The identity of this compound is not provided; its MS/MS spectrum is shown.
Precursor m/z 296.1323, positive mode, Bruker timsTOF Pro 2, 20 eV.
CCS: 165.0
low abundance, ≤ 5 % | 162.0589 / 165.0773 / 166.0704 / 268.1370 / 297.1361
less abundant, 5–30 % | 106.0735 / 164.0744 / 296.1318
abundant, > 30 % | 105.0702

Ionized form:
[M+H]+
State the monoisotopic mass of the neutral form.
295.1242
Ion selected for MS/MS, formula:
C15H22NO3S+
Top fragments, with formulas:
164.0744 C6H14NO2S+; 105.0702 C8H9+
What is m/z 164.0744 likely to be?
C6H14NO2S+
Determine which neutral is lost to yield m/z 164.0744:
C9H8O
Formula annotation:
C15H21NO3S
Number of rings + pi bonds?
6
Can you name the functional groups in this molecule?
amide; sulfone; benzene ring
Predicted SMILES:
Cc1cccc(CC(=O)N2CCS(=O)(=O)C(C)C2C)c1
